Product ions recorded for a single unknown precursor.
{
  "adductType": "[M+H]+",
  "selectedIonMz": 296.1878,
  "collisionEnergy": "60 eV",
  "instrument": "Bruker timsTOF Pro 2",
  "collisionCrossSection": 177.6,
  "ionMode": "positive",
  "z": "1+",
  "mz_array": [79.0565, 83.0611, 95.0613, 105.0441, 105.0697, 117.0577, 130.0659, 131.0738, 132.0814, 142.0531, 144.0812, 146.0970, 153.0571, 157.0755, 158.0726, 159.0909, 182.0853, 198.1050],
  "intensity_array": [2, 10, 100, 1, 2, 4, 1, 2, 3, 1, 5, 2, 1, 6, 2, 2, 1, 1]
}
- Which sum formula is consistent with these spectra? C17H21N5
- What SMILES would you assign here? Cc1ccc(C)c(-n2ncc(NCc3nccn3C)c2C)c1
